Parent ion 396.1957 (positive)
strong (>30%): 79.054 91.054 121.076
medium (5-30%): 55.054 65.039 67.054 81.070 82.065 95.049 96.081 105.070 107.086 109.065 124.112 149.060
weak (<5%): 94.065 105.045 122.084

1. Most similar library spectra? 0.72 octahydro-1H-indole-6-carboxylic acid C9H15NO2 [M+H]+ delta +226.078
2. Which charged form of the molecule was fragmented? [M+H]+
3. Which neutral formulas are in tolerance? C18H27FN5O2P (-0.5 ppm), C19H29N3O4S (+1.4 ppm), C17H34NO5PS (-2.8 ppm), C16H28ClF2N5O2 (-3.9 ppm), C16H27F2N3O6 (+4.1 ppm); 37 CHNOPSFCl formulas within 5 ppm
4. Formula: C19H29N3O4S
5. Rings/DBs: 7
6. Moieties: methoxy, aniline nitrogen, sulfonamide, urea, benzene ring
7. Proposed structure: CCS(=O)(=O)Nc1ccc(NC(=O)NC2C(C)C(OC)C23CCC3)cc1C
8. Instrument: Orbitrap ID-X
9. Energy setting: NCE 60%
